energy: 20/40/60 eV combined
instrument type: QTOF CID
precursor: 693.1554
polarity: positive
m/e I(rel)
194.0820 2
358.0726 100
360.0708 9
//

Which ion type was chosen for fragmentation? [2M+Na]+
Monoisotopic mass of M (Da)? 335.0827
Formula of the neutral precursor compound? C16H17NO5S
Which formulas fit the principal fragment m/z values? 358.0726 C16H17NNaO5S+
Identify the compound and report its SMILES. O=C(c1occc1CS(=O)(=O)c1ccccc1)N1CCOCC1
Chemical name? 4-{3-[(benzenesulfonyl)methyl]furan-2-carbonyl}morpholine
